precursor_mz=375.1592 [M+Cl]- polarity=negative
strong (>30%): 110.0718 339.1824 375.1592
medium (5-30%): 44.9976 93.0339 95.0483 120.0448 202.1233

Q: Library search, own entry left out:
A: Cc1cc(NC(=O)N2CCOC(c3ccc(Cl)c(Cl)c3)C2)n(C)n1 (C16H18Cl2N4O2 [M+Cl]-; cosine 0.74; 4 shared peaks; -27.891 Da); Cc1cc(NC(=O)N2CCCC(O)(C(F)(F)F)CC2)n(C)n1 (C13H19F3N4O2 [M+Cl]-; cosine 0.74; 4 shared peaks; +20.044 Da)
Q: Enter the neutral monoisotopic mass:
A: 340.1899
Q: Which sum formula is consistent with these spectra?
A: C19H24N4O2
Q: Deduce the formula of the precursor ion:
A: C19H24ClN4O2-
Q: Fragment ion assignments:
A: 339.1824 C19H23N4O2-, 110.0718 C5H8N3-, 95.0483 C4H5N3-
Q: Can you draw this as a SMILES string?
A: Cc1cc(NC(=O)NC2CC3(CCCC3)Oc3ccccc32)n(C)n1
Q: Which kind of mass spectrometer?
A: Orbitrap ID-X
Q: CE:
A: NCE 15/20/60 merged
